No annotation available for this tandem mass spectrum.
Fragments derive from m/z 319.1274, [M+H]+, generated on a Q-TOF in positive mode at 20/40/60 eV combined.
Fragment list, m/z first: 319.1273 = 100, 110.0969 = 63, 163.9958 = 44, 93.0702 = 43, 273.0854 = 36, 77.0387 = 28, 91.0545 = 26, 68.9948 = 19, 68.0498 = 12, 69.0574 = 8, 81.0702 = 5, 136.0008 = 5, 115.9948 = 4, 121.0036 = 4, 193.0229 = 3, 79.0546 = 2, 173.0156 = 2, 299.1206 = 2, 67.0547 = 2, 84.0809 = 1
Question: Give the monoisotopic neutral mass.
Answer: 318.1191
Question: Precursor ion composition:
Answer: C14H18F3N2O3+
Question: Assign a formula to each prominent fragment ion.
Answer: 273.0854 C12H12F3N2O2+, 163.9958 C5HF3NO2+, 110.0969 C7H12N+, 93.0702 C7H9+, 91.0545 C7H7+, 77.0387 C6H5+, 68.9948 CF3+, 68.0498 C4H6N+
Question: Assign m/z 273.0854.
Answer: C12H12F3N2O2+
Question: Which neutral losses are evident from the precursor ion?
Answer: C2H6O (ethanol) to 273.0854
Question: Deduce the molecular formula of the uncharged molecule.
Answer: C14H17F3N2O3
Question: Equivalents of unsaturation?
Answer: 6
Question: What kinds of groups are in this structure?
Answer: amide, pyrrolidine, trifluoromethyl
Question: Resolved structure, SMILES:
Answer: CCOC1CC2(CCN(C(=O)c3conc3C(F)(F)F)C2)C1
